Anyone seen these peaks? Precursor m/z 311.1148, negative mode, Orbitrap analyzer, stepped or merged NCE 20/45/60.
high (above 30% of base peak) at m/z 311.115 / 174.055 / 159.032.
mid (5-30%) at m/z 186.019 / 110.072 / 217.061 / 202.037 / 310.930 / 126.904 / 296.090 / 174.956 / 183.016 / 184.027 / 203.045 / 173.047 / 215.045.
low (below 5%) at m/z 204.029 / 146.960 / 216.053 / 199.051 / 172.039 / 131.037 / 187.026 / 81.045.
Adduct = [M-H]-
Formula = C16H16N4O3
Groups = amide, methoxy, benzene ring, pyridine, imidazole
Smiles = COc1ccc2c(=O)c(C(=O)NCCc3cnc[nH]3)c[nH]c2c1
